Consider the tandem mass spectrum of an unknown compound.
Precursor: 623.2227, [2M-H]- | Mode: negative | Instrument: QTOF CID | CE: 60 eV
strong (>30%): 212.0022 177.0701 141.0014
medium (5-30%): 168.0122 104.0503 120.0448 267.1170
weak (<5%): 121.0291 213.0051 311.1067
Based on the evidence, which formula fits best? C14H20N2O4S. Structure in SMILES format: CCN(CC1CC1)S(=O)(=O)NCc1cccc(C(=O)O)c1.
